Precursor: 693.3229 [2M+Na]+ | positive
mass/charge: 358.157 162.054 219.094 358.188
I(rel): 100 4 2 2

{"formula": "C17H25N3O2S", "fragments": "162.054 C9H8NO2+", "smiles": "Cc1nc(C2CCCN(C(=O)CCN3CCCC3=O)C2)sc1C", "instrument": "Bruker timsTOF Pro 2", "collision_energy": "60 eV", "ccs": "256.6"}
